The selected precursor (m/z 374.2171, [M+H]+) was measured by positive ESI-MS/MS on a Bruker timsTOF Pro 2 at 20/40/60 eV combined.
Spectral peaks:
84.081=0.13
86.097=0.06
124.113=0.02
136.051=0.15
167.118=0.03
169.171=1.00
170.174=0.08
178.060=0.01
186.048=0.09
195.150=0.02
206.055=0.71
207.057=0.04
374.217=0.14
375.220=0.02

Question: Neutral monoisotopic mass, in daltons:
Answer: 373.2089
Question: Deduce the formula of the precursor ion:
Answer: C17H27F3N5O+
Question: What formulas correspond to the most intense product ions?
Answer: 206.055 C7H7F3N3O+, 169.171 C10H21N2+, 136.051 C6H6N3O+
Question: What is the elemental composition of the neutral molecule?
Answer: C17H26F3N5O
Question: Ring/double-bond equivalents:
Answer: 6
Question: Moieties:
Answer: tertiary amine, urea, piperidine, pyrazole, trifluoromethyl
Question: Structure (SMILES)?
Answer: Cc1cc(NC(=O)N2CCC(N3CCCCC3)CC2)nn1CC(F)(F)F
